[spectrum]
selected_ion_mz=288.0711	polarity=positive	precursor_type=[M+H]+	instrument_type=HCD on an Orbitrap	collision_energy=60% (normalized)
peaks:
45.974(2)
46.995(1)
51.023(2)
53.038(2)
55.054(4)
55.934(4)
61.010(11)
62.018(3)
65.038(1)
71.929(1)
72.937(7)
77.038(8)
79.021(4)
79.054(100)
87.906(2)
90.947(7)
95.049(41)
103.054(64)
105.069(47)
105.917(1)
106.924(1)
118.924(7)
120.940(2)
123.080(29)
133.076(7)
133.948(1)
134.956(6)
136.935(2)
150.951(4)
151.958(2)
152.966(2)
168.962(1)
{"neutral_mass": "287.0650", "formula": "C12H17NO3S2", "rdbe": "5", "smiles": "CCc1cccc(S(=O)(=O)N=S2(=O)CCCC2)c1"}
